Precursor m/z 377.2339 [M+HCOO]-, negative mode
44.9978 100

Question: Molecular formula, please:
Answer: C21H32O3
Question: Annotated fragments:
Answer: 44.9978 CHO2-
Question: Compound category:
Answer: Organoheterocyclic compounds > Lactones > Gamma butyrolactones
Question: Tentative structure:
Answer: C=CCCC=CC#CCCCCCCCCC1C(=O)OC(C)C1O
Question: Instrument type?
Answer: Orbitrap ID-X
Question: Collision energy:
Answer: NCE 60
